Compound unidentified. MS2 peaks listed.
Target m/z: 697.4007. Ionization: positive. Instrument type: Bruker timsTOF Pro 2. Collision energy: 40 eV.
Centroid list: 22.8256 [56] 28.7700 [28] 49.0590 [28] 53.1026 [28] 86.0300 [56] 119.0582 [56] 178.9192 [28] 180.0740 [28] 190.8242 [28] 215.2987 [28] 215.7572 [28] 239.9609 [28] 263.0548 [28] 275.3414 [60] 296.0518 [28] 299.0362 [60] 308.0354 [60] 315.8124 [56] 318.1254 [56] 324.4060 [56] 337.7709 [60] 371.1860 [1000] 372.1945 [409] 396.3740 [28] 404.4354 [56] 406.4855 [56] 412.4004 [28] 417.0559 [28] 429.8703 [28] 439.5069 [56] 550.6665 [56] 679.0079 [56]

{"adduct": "[2M+H]+", "neutral_mass": "348.1962", "precursor_ion": "C36H51F2N8O4+", "formula": "C18H25FN4O2", "rdbe": "8", "groups": "amide; tertiary amine; urea; benzene ring; piperidine; aryl fluoride", "smiles": "CN(Cc1cccc(F)c1)C(=O)CN1CCC(N2CCNC2=O)CC1"}
